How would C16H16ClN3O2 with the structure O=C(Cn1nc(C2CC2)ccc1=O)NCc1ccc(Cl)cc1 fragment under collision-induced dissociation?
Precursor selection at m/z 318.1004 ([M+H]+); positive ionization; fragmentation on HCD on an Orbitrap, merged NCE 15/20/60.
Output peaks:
BIG PEAKS [above 30% of base peak] at m/z 149.0706 [C8H9N2O+] 177.0657 [C9H9N2O2+].
MID-SIZE PEAKS [5-30%] at m/z 93.0569 121.0518 125.0149 [C7H6Cl+].
SMALL PEAKS [below 5%] at m/z 92.0490 94.0647 120.0440 [C7H6NO+] 122.0596 318.0993 [C16H17ClN3O2+].
